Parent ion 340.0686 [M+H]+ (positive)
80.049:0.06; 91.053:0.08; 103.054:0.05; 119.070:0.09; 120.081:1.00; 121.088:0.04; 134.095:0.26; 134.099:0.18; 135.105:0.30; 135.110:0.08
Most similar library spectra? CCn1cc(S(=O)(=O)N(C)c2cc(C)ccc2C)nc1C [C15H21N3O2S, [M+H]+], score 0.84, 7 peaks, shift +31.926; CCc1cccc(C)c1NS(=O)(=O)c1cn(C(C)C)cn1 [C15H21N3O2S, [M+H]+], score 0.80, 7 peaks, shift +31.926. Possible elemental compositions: C11H16F2N3O3PS (-1.4 ppm), C15H17NO4S2 (+4.2 ppm), C13H6FN9O2 (-4.5 ppm), C16H13F3NO2P (-6.7 ppm); 96 CHNOPSFCl formulas within 10 ppm. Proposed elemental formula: C15H17NO4S2. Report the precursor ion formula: C15H18NO4S2+. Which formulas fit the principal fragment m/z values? 135.105 C9H13N+; 134.095 C9H12N+; 120.081 C8H10N+. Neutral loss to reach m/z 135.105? C6H5O4S2. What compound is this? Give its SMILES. Cc1cc(S(=O)(=O)N(C)c2cc(C)ccc2C)sc1C(=O)O. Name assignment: 5-[(2,5-dimethylphenyl)(methyl)sulfamoyl]-3-methylthiophene-2-carboxylic acid. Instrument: Bruker timsTOF Pro 2. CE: 60 eV. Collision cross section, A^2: 173.8.
